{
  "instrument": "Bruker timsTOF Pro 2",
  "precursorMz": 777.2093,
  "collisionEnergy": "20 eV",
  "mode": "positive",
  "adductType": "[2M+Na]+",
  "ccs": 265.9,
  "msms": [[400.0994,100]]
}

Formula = C19H20FNO4S
